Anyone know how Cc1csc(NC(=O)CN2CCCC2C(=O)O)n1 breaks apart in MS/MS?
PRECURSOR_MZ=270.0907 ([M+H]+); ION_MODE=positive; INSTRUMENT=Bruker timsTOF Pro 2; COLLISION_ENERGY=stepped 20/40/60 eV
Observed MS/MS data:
**Big peaks (> 30 %)** 70.066; 100.076; 128.071
**Mid-size peaks (5–30 %)** 110.060; 115.033; 224.086; 270.092
**Small peaks (≤ 5 %)** 82.065; 127.033; 155.028
CCS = 157.0
